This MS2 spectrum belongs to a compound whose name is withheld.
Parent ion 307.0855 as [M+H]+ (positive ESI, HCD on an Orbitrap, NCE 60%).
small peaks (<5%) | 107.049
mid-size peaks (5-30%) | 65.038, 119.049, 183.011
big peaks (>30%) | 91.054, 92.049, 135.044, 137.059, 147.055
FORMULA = C13H14N4O3S
SMILES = c1cnn(C2CN(S(=O)(=O)c3ccc4c(c3)CCO4)C2)n1
